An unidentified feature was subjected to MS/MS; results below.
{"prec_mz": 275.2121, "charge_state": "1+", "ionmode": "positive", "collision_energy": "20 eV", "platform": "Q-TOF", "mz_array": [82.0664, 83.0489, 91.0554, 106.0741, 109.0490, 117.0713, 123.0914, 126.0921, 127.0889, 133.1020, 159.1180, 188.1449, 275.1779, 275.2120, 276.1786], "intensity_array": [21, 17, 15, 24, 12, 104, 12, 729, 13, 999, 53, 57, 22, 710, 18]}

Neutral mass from [M+H]+: 275.2121 - 1.0073 = 274.2048 Da.
The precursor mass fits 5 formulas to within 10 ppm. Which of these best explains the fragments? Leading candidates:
C17H26N2O +1.1 ppm, 94%
C14H27FN2O2 -3.0 ppm, 36%
C15H31O2P -4.9 ppm, 0%
C16H31ClO -5.5 ppm, 0%
C10H23FN8 +6.8 ppm, 6%
On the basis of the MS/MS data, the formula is C17H26N2O (+1.1 ppm; 6 rings and double bonds).
Breaking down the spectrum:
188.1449 C13H18N+, loss of C4H9NO
133.1020 C10H13+, loss of C7H14N2O
126.0921 C7H12NO+, loss of C10H15N
117.0713 C9H9+, loss of C8H18N2O
The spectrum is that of 2-(piperidin-4-yl)-N-[(2,4,6-trimethylphenyl)methyl]acetamide, C17H26N2O, SMILES N(Cc1c(C)cc(C)cc1C)C(=O)CC1CCNCC1.
